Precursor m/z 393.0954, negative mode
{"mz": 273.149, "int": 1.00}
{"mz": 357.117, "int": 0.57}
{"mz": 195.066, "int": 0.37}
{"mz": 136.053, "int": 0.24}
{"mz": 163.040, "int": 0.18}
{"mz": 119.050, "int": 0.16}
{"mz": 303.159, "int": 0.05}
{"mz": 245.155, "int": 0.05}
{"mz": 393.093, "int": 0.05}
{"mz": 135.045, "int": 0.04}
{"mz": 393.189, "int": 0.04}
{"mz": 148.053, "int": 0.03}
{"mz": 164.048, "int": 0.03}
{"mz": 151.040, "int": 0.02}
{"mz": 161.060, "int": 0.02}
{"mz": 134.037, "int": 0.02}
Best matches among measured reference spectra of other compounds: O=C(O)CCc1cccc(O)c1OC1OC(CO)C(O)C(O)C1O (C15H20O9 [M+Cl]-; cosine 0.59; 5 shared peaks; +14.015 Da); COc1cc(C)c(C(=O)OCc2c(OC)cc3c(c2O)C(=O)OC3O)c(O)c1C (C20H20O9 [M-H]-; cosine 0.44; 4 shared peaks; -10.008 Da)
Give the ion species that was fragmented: [M+Cl]-
Give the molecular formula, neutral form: C16H22O9
Major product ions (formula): 357.117 C16H21O9-, 195.066 C10H11O4-, 163.040 C9H7O3-, 148.053 C9H8O2-, 136.053 C8H8O2-, 135.045 C8H7O2-, 119.050 C8H7O-
Which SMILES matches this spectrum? COc1c(CCC(=O)O)cccc1OC1OC(CO)C(O)C(O)C1O
Instrument: Orbitrap ID-X
CE: NCE 15/20/60 merged
